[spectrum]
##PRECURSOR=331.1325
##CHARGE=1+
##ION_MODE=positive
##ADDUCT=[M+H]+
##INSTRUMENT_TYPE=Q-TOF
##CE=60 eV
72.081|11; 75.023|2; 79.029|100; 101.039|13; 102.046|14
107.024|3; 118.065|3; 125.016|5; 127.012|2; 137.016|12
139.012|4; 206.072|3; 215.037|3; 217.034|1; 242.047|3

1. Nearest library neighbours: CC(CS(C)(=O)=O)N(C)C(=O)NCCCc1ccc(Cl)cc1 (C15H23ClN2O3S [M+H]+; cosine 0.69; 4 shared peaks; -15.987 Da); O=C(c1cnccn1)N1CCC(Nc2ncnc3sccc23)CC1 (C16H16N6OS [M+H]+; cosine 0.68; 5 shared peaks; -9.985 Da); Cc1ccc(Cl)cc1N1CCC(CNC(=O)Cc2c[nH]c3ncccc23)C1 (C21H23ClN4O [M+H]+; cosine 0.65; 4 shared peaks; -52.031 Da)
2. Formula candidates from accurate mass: C14H28ClFOS2 (-0.6 ppm), C14H19F5O3 (-0.6 ppm), C17H19ClN4O (+1.5 ppm), C16H19N4O2P (+2.0 ppm), C10H24ClN4O4P (+8.6 ppm); 64 CHNOPSFCl formulas within 10 ppm
3. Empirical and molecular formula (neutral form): C17H19ClN4O
4. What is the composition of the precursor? C17H20ClN4O+
5. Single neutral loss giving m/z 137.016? C9H14N4O
6. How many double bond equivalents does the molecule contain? 10
7. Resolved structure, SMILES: O=C(NCC(c1ccccc1Cl)N1CCCC1)c1cnccn1
